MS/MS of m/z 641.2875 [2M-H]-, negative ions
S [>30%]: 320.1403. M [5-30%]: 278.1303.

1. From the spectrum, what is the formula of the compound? C19H19N3O2
2. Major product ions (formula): 320.1403 C19H18N3O2-; 278.1303 C17H16N3O-
3. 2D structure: CC(=O)Nc1cccc(C(C)NC(=O)c2cc3ccccc3[nH]2)c1
4. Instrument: Bruker timsTOF Pro 2
5. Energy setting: 40 eV
6. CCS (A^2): 237.6
